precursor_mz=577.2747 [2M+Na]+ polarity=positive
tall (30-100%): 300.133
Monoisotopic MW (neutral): 277.1426
Suggest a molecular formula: C14H19N3O3
Instrument: Bruker timsTOF Pro 2
Energy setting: 20 eV
Collision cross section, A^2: 237.2
